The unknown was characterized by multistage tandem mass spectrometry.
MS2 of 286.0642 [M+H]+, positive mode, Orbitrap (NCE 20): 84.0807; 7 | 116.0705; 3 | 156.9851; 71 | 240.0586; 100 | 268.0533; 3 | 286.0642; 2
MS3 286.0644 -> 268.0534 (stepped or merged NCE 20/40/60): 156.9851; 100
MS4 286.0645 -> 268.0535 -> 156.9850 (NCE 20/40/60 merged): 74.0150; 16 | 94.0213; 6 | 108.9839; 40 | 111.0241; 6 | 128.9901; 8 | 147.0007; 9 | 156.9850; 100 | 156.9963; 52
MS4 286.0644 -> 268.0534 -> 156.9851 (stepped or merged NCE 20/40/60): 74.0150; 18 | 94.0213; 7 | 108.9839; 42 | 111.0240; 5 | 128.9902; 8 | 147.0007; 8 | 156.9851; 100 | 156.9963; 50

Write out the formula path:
C13H14ClFNO3+ -(H2O)-> C13H12ClFNO2+ -(C6H9NO)-> C7H3ClFO+
C13H14ClFNO3+ -(H2O)-> C13H12ClFNO2+ -(C6H9NO)-> C7H3ClFO+
1. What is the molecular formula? C13H13ClFNO3
2. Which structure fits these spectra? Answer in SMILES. O=C(NC1(C(=O)O)CCCC1)c1cccc(F)c1Cl
